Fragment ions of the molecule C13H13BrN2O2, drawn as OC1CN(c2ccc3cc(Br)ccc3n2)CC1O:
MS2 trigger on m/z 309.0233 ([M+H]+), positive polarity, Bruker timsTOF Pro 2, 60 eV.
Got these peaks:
127.0422 75 C9H5N+
167.0738 35
168.0705 24 C11H8N2+
194.0843 33 C13H10N2+
205.9605 100 C9H5BrN+
207.9730 38
221.9804 22 C9H7BrN2+
